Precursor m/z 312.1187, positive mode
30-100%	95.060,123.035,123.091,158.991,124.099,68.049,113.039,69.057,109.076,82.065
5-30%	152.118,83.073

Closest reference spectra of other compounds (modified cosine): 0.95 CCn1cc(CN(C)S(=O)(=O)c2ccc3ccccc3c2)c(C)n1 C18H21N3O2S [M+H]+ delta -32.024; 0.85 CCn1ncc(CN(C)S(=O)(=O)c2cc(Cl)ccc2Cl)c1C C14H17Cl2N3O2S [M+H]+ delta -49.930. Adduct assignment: [M+H]+. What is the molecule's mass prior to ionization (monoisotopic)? 311.1104. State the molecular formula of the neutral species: C14H18FN3O2S. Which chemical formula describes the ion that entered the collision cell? C14H19FN3O2S+. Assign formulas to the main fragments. 158.991 C6H4FO2S+. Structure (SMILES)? CCn1cc(CN(C)S(=O)(=O)c2ccc(F)cc2)c(C)n1. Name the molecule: N-[(1-ethyl-3-methyl-1H-pyrazol-4-yl)methyl]-4-fluoro-N-methylbenzenesulfonamide. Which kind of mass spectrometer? Orbitrap ID-X. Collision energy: NCE 60.
